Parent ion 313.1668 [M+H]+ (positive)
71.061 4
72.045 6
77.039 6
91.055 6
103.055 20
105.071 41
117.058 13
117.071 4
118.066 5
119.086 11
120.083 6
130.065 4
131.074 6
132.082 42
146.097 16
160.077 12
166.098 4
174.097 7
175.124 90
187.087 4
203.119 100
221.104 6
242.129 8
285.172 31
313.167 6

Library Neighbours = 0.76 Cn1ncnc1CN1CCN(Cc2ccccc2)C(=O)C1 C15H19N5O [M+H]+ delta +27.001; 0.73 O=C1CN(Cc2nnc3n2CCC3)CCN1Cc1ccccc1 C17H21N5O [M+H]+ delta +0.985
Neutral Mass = 312.1586
Formula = C17H20N4O2
Diagnostic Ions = 91.055 = benzyl/tropylium
Smiles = Cc1ccccc1C1C(=O)NCCN1Cc1noc(C2CC2)n1
Instrument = Bruker timsTOF Pro 2
Collision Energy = 20/40/60 eV combined
Ccs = 175.3
